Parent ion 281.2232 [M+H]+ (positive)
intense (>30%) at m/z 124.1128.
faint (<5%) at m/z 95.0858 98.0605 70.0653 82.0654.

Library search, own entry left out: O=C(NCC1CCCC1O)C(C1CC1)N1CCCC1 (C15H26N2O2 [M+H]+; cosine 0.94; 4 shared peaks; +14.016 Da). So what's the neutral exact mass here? 280.2151. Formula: C16H28N2O2. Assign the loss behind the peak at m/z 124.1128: C8H15NO2. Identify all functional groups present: amide; alcohol; tertiary amine; pyrrolidine. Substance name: 2-cyclopropyl-N-[3-(hydroxymethyl)cyclohexyl]-2-(pyrrolidin-1-yl)acetamide. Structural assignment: O=C(NC1CCCC(CO)C1)C(C1CC1)N1CCCC1. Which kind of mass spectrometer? Bruker timsTOF Pro 2. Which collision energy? 40 eV. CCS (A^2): 172.8.
